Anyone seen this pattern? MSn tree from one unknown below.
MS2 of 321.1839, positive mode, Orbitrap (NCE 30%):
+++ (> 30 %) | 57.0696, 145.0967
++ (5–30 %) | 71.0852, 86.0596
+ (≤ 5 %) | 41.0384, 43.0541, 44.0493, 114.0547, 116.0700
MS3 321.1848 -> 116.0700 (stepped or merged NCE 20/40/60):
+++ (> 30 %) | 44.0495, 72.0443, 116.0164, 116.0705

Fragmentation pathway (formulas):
C14H29N2O4S+ -(C9H19NO2S)-> C5H10NO2+
Question: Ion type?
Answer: [M+H]+
Question: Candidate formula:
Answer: C14H28N2O4S
Question: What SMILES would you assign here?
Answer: CNC(=O)C1CN(S(=O)(=O)CC(C(C)C)C(C)C)CCO1
